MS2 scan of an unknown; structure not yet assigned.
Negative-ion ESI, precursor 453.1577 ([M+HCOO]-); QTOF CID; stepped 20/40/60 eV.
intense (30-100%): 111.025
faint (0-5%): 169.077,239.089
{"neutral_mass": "408.1598", "precursor_ion": "C23H22FN4O5-", "fragments": "111.025 C6H4FO-", "formula": "C22H21FN4O3", "rdbe": "14", "groups": "alcohol; benzene ring; pyrazole; pyrimidine; aryl fluoride", "smiles": "Cc1cc(C)cc(-n2ncc3c(=O)n(CC(O)COc4ccccc4F)cnc32)c1", "name": "1-(3,5-dimethylphenyl)-5-[3-(2-fluorophenoxy)-2-hydroxypropyl]-1H,4H,5H-pyrazolo[3,4-d]pyrimidin-4-one"}
